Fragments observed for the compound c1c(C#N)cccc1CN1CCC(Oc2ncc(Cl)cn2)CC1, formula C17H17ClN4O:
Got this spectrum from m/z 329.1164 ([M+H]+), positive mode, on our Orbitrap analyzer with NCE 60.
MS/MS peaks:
55.0539 <5.2> (C4H7+)
56.0492 <3.4> (C3H6N+)
82.0647 <12.5> (C5H8N+)
84.0804 <3.1> (C5H10N+)
89.0382 <4.6> (C7H5+)
116.0490 <100.0> (C8H6N+)
145.0756 <7.7> (C9H9N2+)
199.1226 <2.8> (C13H15N2+)
